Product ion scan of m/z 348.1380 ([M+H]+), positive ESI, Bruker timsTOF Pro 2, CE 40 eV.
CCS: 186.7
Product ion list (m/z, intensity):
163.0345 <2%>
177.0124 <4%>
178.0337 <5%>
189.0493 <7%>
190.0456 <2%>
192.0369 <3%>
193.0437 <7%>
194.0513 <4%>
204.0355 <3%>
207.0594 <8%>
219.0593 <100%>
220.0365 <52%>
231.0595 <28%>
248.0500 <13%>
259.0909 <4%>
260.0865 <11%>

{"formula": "C17H21N3O3S", "fragments": "260.0865 C13H14N3OS+, 248.0500 C11H10N3O2S+, 207.0594 C10H11N2OS+, 193.0437 C9H9N2OS+, 178.0337 C9H8NOS+", "smiles": "COCc1nc(OC)c2c(C)c(C(=O)N3CCC34CCC4)sc2n1"}
